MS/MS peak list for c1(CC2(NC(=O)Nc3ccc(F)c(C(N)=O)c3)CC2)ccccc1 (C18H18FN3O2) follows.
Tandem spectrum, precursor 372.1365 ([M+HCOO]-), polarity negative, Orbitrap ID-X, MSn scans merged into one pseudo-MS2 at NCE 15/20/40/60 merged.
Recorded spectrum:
'41.998': 0.56 CNO-
'44.998': 0.17
'50.003': 0.03
'90.035': 0.08 C6H4N-
'110.041': 0.14 C6H5FN-
'153.047': 1.00 C7H6FN2O-
'326.130': 1.00 C18H17FN3O2-
